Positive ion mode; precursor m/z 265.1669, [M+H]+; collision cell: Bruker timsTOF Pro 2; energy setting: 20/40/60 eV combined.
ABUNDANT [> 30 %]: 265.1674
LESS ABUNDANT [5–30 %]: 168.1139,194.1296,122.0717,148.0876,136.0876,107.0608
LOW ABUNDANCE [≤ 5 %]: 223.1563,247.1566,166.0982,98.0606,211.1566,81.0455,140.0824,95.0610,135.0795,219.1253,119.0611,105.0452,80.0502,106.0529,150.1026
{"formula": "C13H20N4O2", "smiles": "CCOCc1nc(C)cc(N2CCNC(=O)CC2)n1"}
